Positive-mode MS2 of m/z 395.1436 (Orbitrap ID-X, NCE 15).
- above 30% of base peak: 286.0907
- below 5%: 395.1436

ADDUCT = [M+H]+
CANDIDATE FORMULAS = C13H22F4N2O7 (0.0 ppm), C19H23FN2O4S (+0.2 ppm), C18H25ClF2O5 (+1.2 ppm), C13H26Cl2F2N4O3 (+3.4 ppm), C14H18F4N6O3 (-3.4 ppm); 77 CHNOPSFCl formulas within 5 ppm
FORMULA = C19H23FN2O4S
FRAGMENTS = 286.0907 C13H17FNO3S+
SMILES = COc1ccc(F)cc1S(=O)(=O)N1CCC(COc2ncccc2C)CC1
